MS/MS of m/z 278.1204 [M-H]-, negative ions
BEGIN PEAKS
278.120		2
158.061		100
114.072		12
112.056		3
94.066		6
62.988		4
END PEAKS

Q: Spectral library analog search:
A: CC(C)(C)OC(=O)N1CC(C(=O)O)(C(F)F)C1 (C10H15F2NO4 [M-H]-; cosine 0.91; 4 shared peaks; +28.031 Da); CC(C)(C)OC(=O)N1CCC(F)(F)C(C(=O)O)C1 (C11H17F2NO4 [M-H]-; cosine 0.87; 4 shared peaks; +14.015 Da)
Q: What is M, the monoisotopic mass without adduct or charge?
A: 279.1282
Q: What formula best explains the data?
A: C12H19F2NO4
Q: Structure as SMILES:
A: C1CC(C)(C(=O)O)C(F)(F)CN1C(=O)OC(C)(C)C
Q: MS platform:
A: Orbitrap ID-X
Q: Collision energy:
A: NCE 30
